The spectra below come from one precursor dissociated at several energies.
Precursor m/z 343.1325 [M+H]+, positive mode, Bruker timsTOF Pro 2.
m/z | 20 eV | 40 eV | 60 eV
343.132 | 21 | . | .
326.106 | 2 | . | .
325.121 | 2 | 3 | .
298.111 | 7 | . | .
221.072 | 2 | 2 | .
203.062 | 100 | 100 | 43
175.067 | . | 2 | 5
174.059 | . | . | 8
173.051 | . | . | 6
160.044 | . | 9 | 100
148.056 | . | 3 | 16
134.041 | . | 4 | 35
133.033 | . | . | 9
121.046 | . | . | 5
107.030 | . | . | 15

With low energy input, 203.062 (C11H8FN2O+) is the prominent product ion; with high energy input, 160.044 (C9H5FN2+) is.
- Main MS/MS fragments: 203.062 C11H8FN2O+, 160.044 C9H5FN2+
- What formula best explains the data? C16H15FN6O2
- SMILES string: Cc1cc(C(=O)Nc2cnn(CC(N)=O)c2)nn1-c1ccc(F)cc1
